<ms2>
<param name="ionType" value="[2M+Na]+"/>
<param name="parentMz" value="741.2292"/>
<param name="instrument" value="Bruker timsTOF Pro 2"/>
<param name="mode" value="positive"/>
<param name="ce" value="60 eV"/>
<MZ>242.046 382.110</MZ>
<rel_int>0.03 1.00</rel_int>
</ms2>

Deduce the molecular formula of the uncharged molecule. C16H22FNO5S. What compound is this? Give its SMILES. Cc1ccc(CS(=O)(=O)NCC(C(=O)O)C2CCOCC2)cc1F.
